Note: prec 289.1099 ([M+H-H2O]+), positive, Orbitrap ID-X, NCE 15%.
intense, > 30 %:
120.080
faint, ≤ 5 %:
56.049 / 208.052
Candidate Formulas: C16H19ClN2O2 (-1.0 ppm), C14H23FO2S2 (+2.7 ppm), C10H19F4N2O2P (+3.8 ppm), C11H22ClF3N2S (-4.1 ppm), C12H20FN2O4P (-4.2 ppm); 23 CHNOPSFCl formulas within 5 ppm
Formula: C16H19ClN2O2
Fragments: 120.080 C8H10N+, 56.049 C3H6N+
Groups: amide, alcohol, benzene ring, aryl chloride
Smiles: Cn1cccc1C(O)CCNC(=O)Cc1ccccc1Cl
